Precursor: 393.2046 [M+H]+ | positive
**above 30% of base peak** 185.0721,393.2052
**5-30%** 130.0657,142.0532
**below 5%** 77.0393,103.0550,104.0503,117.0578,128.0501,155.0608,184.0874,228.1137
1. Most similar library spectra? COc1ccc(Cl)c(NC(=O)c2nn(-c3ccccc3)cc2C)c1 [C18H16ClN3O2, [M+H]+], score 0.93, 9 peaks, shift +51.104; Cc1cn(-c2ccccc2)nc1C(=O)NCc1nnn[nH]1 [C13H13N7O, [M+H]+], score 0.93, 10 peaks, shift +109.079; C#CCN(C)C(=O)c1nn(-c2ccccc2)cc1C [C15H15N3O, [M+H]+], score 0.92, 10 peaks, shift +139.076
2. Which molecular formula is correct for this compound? C21H24N6O2
3. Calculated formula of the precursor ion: C21H25N6O2+
4. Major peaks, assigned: 228.1137 C13H14N3O+, 185.0721 C11H9N2O+, 184.0874 C11H10N3+, 142.0532 C9H6N2+, 128.0501 C9H6N+
5. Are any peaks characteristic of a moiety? 77.0393 = phenyl
6. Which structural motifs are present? amide; methoxy; benzene ring; piperazine; pyrazole; pyrimidine
7. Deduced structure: COc1cc(C)nc(N2CCN(C(=O)c3nn(-c4ccccc4)cc3C)CC2)n1
8. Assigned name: 4-methoxy-6-methyl-2-[4-(4-methyl-1-phenyl-1H-pyrazole-3-carbonyl)piperazin-1-yl]pyrimidine
9. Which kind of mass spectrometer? Bruker timsTOF Pro 2
10. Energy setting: stepped 20/40/60 eV
11. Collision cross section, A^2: 188.6
